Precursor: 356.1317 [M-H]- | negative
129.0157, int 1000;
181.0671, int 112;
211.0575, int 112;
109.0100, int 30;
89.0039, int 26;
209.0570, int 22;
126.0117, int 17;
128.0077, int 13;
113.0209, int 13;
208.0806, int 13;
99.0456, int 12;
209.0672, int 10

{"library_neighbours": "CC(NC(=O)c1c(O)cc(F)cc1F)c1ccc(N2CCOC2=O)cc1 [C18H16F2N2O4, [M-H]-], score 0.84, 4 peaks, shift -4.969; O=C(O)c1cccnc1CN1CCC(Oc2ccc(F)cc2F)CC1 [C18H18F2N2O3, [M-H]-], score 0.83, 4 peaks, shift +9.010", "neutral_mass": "357.1388", "candidate_formulas": "C17H21F2NO5 (+0.6 ppm), C12H25ClFN5O2S (-3.3 ppm), C17H25Cl2N3O (+4.2 ppm), C12H22ClF6N3 (-4.7 ppm); 71 CHNOPSFCl formulas within 10 ppm", "formula": "C17H21F2NO5", "smiles": "CC(C)C(Oc1ccc(F)cc1F)C(=O)N1CCOC(CC(=O)O)C1", "instrument": "Bruker timsTOF Pro 2", "collision_energy": "40 eV", "ccs": "180.1"}
